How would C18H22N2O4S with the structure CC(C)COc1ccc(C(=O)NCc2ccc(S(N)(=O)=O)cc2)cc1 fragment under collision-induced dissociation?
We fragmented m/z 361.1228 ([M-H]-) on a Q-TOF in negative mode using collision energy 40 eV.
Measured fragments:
picco 92.0272 int. 39 = C6H4O-
picco 120.0207 int. 44 = C7H4O2-
picco 135.0318 int. 33 = C7H5NO2-
picco 136.0401 int. 68 = C7H6NO2-
picco 156.0124 int. 77 = C6H6NO2S-
picco 192.1029 int. 23 = C11H14NO2-
picco 211.0187 int. 31
picco 361.1246 int. 100 = C18H21N2O4S-
